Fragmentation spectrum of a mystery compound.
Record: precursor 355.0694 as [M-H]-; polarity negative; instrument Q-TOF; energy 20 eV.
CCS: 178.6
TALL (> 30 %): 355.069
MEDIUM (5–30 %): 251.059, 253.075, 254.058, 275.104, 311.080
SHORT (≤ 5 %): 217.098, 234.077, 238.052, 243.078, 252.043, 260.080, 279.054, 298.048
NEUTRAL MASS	356.0775
FRAGMENTS	311.080 C14H16ClN2O4-, 279.054 C13H12ClN2O3-, 275.104 C14H15N2O4-, 260.080 C13H12N2O4-, 254.058 C12H13ClNO3-, 253.075 C12H14ClN2O2-, 251.059 C12H12ClN2O2-, 234.077 C12H12NO4-
NEUTRAL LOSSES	CO2 (carbon dioxide) to 311.080
FORMULA	C15H17ClN2O6
SMILES	COc1cc(C(=O)N2CCCC2C(=O)O)cc(Cl)c1OCC(N)=O
NAME	(2R)-1-[4-(carbamoylmethoxy)-3-chloro-5-methoxybenzoyl]pyrrolidine-2-carboxylic acid
